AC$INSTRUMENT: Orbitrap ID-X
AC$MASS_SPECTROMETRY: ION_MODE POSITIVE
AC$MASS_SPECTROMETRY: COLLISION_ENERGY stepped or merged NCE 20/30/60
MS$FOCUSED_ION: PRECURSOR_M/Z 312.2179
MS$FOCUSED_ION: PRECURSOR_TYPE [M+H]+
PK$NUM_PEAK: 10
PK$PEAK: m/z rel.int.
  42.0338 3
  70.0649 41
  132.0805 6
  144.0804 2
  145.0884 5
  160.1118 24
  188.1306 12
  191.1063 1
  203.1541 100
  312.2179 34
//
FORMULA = C18H25N5
SMILES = Cc1cccc(N2CCN(Cc3nnc4n3CCC4)CC2)c1C
NAME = 1-(2,3-dimethylphenyl)-4-({5H,6H,7H-pyrrolo[2,1-c][1,2,4]triazol-3-yl}methyl)piperazine
